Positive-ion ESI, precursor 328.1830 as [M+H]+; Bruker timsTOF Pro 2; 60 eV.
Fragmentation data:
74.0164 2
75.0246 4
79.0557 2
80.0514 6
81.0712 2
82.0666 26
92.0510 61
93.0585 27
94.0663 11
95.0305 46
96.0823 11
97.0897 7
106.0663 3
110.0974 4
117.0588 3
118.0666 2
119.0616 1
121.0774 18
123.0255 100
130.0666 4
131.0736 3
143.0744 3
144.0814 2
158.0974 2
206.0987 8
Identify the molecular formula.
C19H22FN3O
In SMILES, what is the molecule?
CC1CN(Cc2ccccn2)CCC1NC(=O)c1cccc(F)c1
